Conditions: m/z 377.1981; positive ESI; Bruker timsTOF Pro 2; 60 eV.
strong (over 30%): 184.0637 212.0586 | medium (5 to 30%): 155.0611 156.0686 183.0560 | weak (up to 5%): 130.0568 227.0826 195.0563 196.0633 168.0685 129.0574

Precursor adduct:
[M+H]+
So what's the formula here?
C22H24N4O2
Annotated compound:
N-(2-methoxyphenyl)-3-[4-(1H-pyrrol-1-yl)piperidine-1-carbonyl]pyridin-2-amine
Tentative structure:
COc1ccccc1Nc1ncccc1C(=O)N1CCC(n2cccc2)CC1
